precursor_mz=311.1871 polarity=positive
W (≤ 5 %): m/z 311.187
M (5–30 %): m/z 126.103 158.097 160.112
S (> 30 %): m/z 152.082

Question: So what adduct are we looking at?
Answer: [M+H]+
Question: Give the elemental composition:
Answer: C18H22N4O
Question: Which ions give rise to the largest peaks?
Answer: 160.112 C11H14N+; 158.097 C11H12N+; 152.082 C7H10N3O+; 126.103 C6H12N3+
Question: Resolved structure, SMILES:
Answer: CCc1cc(NC(=O)C(C)c2cn(C)c3ccccc23)n(C)n1
Question: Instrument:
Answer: Orbitrap ID-X
Question: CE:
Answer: NCE 30%
